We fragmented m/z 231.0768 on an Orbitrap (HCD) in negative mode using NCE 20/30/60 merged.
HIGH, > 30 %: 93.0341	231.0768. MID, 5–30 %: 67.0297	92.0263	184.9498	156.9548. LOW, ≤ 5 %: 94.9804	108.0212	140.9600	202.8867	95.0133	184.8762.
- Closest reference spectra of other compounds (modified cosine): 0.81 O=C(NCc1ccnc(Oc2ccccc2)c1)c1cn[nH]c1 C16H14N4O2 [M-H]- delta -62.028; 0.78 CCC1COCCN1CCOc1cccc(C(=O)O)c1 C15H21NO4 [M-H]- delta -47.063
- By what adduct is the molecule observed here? [M-H]-
- So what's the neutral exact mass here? 232.0848
- Proposed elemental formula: C12H12N2O3
- MS2 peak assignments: 108.0212 C6H4O2-, 93.0341 C6H5O-, 92.0263 C6H4O-, 67.0297 C3H3N2-
- what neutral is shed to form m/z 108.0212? C6H7N2O
- Total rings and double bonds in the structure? 8
- So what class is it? Benzene and substituted derivatives / Benzoic acids and derivatives
- Compound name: Dazoxiben
- Identify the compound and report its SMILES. O=C(O)c1ccc(OCCn2ccnc2)cc1
